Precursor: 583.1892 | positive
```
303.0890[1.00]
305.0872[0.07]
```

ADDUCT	[2M+Na]+
FORMULA	C12H16N4O2S
INSTRUMENT	Bruker timsTOF Pro 2
COLLISION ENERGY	20 eV
CCS	230.6
